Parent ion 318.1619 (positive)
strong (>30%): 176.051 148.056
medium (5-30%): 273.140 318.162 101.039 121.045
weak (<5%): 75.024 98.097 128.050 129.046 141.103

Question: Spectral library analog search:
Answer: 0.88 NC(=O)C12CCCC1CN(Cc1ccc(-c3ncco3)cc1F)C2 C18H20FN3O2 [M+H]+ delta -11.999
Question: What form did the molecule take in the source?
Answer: [M+H]+
Question: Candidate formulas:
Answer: C11H26Cl2FN5 (-1.0 ppm), C17H20FN3O2 (+2.1 ppm), C12H23N5O3S (+7.8 ppm), C11H25ClFN3O4 (+9.0 ppm); 29 CHNOPSFCl formulas within 10 ppm
Question: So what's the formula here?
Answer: C17H20FN3O2
Question: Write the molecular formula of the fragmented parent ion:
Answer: C17H21FN3O2+
Question: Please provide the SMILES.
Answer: c1(CN2CCCCC2(C)C(N)=O)ccc(-c2ncco2)cc1F
Question: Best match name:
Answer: 1-{[2-fluoro-4-(1,3-oxazol-2-yl)phenyl]methyl}-2-methylpiperidine-2-carboxamide
Question: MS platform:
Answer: Bruker timsTOF Pro 2
Question: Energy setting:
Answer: stepped 20/40/60 eV
Question: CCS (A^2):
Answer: 174.8
